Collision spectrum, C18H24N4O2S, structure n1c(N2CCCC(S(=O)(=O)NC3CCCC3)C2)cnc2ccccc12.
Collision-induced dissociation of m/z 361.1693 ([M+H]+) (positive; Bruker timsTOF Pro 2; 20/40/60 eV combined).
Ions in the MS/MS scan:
102.034(3) 129.045(15)[C8H5N2+] 131.061(3)[C8H7N2+] 144.068(2) 157.077(3)[C10H9N2+] 158.072(18)[C9H8N3+] 170.073(6)[C10H8N3+] 183.080(3) 184.088(37)[C11H10N3+] 212.119(93)[C13H14N3+] 276.081(11)[C13H14N3O2S+] 361.171(100)[C18H25N4O2S+]
